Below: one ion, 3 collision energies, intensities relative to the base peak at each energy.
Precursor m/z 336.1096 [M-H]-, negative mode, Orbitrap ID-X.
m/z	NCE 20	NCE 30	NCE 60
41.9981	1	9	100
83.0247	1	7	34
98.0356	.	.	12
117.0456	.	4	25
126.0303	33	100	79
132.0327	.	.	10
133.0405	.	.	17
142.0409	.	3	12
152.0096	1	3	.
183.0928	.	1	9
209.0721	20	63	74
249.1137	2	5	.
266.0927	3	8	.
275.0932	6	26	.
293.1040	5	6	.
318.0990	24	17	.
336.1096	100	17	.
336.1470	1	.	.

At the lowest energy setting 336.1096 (C17H14N5O3-) is the base peak; at the highest, 41.9981 (CNO-) is.
Q: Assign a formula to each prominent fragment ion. 318.0990 C17H12N5O2-, 275.0932 C16H11N4O-, 209.0721 C13H9N2O-, 133.0405 C7H5N2O-, 126.0303 C4H4N3O2-, 117.0456 C7H5N2-, 98.0356 C3H4N3O-, 83.0247 C3H3N2O-
Candidate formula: C17H15N5O3
Structural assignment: Nc1c(C(=O)Nc2ccccc2Nc2ccccc2)[nH]c(=O)[nH]c1=O
